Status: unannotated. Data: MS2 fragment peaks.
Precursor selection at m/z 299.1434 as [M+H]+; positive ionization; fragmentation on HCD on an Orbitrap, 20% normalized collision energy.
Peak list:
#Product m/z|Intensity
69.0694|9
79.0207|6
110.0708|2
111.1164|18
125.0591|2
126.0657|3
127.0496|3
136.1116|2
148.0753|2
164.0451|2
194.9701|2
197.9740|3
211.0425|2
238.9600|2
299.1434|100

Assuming [M+H]+, subtracting the adduct gives 299.1434 - 1.0073 = 298.1361 Da for the neutral.
Mass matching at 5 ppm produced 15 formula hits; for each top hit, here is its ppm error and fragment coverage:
C11H23FN2O4S -0.4 ppm, 61%
C9H17F3N6O2 -1.3 ppm, 71%
C12H16F2N6O +2.5 ppm, 65%
C10H21F2N4O2P -3.0 ppm, 68%
C14H22N2O3S +3.4 ppm, 73%
Annotation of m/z 79.0207 as C2H7OS+ requires C14H22N2O3S; C9H17F3N6O2 cannot supply it.
Scoring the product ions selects C14H22N2O3S (mass error +3.4 ppm, RDBE 5).
Assigned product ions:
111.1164 C8H15+, loss of C6H8N2O3S
79.0207 C2H7OS+, loss of C12H16N2O2
69.0694 C5H9+, loss of C9H14N2O3S
Cleaved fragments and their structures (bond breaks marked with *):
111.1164 *C1CC(C)CC(C)C1
69.0694 *C(C)CC(*)C
Answer: 5-(3,5-dimethylcyclohexyl)-3-(1-methanesulfonylcyclopropyl)-1,2,4-oxadiazole; C14H22N2O3S; CC1CC(C)CC(c2nc(C3(S(C)(=O)=O)CC3)no2)C1
